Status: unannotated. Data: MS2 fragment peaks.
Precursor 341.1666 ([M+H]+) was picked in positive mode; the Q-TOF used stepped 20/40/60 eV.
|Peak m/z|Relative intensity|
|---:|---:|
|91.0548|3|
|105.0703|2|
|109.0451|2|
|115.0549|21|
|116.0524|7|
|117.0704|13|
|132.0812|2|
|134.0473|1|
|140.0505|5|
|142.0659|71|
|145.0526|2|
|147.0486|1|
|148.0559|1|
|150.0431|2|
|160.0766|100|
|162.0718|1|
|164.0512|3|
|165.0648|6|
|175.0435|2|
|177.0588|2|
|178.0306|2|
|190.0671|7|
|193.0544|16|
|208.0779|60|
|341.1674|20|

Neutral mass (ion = [M+H]+): 341.1666 - 1.0073 = 340.1593 Da.
Candidates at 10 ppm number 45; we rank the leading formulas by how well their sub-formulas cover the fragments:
C20H21FN2O2 +1.8 ppm, 100%
C13H18F2N8O +6.3 ppm, 100%
C13H21FN8S -0.2 ppm, 99%
Both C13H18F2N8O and C20H21FN2O2 rationalize the MS/MS pattern to the same extent, and the correct formula is C20H21FN2O2 (+1.8 ppm, RDBE 11).
Sub-formulas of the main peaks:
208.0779 C11H11FNO2+, loss of C9H11N
193.0544 C10H8FNO2+, loss of C10H14N
190.0671 C11H9FNO+, loss of C9H13NO
164.0512 C9H7FNO+, loss of C11H15NO
117.0704 C9H9+, loss of C11H13FN2O2
These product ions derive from COc1cc2c(cc1F)CN(C(=O)N1CCc3ccccc3C1)CC2, molecular formula C20H21FN2O2.
